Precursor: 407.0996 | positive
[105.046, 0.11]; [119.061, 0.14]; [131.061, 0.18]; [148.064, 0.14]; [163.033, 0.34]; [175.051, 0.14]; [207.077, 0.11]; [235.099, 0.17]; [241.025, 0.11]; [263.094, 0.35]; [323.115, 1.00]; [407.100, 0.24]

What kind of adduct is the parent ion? [M+H]+
Neutral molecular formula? C18H16F2N4O3S
Identify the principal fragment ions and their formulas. 323.115 C17H15N4O3+, 241.025 C10H7F2N2OS+, 207.077 C10H11N2O3+
In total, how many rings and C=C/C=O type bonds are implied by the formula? 12
Which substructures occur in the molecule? ester, amide, methoxy, thioether, benzene ring, pyridine, imidazole
Can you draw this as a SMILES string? COC(=O)C(NC(=O)Cn1c(SC(F)F)nc2ccccc21)c1ccccn1
Instrument: Bruker timsTOF Pro 2
Energy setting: 20/40/60 eV combined
Collision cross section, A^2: 191.3
